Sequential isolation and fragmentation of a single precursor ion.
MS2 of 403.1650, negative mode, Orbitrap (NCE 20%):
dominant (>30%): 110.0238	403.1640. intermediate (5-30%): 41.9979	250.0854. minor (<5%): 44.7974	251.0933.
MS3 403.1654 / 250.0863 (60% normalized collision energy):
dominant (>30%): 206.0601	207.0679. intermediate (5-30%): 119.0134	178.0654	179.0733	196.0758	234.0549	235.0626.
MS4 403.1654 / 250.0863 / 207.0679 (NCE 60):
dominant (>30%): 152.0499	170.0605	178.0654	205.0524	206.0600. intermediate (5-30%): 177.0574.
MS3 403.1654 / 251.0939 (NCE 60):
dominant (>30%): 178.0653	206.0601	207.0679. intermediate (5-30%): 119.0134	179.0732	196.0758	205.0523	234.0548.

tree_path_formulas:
C24H23N2O4-, minus C8H11NO2 gives C16H12NO2-, minus C2H3O gives C14H9NO-
C24H23N2O4-, minus C8H10NO2 gives C16H13NO2-
adduct	[M-H]-
formula	C24H24N2O4
smiles	c1ccc2c(C(CNC(=O)c3ccco3)c3ccc(OCC)c(OC)c3)c[nH]c2c1
